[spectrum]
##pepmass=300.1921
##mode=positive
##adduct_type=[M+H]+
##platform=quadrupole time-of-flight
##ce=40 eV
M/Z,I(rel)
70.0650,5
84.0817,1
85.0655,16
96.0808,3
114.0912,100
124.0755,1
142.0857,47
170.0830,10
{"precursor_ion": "C14H26N3O4+", "formula": "C14H25N3O4", "smiles": "CNC(=O)C(C)(C)CNC(=O)CN1CCCCC(O)C1=O"}
